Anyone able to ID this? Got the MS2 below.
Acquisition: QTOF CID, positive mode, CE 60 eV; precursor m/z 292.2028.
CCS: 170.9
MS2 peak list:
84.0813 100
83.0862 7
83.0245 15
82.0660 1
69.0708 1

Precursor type [M+H]+; M(neutral) = 292.2028 - 1.0073 = 291.1955 Da.
With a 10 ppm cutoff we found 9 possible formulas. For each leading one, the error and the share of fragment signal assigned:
C9H25N9S +0.6 ppm, 100%
C14H30NO3P -2.8 ppm, 100%
C16H25N3O2 +2.9 ppm, 100%
C9H22FN9O +8.2 ppm, 100%
C11H23F2N7 -9.5 ppm, 100%
In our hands C16H25N3O2 and C9H25N9S covered the product ions equally; we went with C16H25N3O2 (+2.9 ppm, RDBE 6).
Identify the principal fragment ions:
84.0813 C5H10N+, loss of C11H16N2O2; tetrahydropyridinium (piperidine type)
83.0862 C6H11+, loss of C10H15N3O2
83.0245 C3H3N2O+, loss of C13H23NO
Structural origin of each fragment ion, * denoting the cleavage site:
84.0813 *C1CCCCN1*
83.0862 *C(C)(C)C1CC1
83.0245 *c1nc(C)no1
Confirmed: Cc1noc(C2CCCCN2C(=O)CC(C)(C)C2CC2)n1 (C16H25N3O2).
